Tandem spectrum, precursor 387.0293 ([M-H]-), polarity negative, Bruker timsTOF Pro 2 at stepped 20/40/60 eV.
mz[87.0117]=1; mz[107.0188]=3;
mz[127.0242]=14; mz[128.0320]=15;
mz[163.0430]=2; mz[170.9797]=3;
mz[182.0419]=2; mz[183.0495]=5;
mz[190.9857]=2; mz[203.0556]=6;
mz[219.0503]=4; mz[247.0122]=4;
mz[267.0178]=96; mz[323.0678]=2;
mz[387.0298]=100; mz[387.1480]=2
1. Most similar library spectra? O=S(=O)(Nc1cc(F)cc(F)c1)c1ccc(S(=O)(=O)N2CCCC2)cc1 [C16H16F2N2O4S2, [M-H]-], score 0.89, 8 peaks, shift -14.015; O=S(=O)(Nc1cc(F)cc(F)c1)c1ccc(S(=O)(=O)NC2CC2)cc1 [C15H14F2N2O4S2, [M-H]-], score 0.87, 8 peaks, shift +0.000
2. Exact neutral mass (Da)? 388.0363
3. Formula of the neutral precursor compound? C15H14F2N2O4S2
4. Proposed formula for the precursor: C15H13F2N2O4S2-
5. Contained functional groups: aniline nitrogen; sulfonamide; benzene ring; aryl fluoride
6. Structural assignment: C1CC1NS(=O)(=O)c1ccc(S(=O)(=O)Nc2c(F)cccc2F)cc1
